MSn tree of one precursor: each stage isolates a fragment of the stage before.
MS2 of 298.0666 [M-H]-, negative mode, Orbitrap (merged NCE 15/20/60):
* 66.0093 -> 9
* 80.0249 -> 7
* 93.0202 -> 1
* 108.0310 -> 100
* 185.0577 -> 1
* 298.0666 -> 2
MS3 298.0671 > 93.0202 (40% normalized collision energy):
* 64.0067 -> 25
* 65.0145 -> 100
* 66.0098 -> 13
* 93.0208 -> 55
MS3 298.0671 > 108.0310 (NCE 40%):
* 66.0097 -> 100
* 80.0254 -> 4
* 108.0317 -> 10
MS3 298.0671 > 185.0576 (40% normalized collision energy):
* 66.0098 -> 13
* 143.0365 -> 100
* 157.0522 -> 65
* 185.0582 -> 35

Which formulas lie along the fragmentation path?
C10H7F3N7O- -(C7H5F3N2O)-> C3H2N5-
Question: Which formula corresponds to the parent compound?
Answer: C10H8F3N7O
Question: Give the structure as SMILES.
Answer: FC(F)(F)Cn1ccc(Cc2nc(-c3ncn[nH]3)no2)n1
